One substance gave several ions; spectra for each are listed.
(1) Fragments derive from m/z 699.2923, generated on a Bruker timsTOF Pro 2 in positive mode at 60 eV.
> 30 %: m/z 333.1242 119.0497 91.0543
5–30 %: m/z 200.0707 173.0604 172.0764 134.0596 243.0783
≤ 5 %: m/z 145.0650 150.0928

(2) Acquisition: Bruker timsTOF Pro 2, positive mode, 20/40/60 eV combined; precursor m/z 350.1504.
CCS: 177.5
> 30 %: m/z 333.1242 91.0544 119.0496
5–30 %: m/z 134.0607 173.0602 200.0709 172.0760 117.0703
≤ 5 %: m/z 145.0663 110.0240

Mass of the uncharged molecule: 349.1425 from 699.2923 as [2M+H]+, 349.1431 from 350.1504 as [M+H]+.
- What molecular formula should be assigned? C20H19N3O3
- Major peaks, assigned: from the [M+H]+ precursor, 333.1242 C20H17N2O3+; 200.0709 C12H10NO2+; 134.0607 C8H8NO+; 119.0496 C8H7O+; 91.0544 C7H7+
- Proposed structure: Cc1ncoc1C(=O)N(Cc1ccccc1)Cc1cccc(C(N)=O)c1
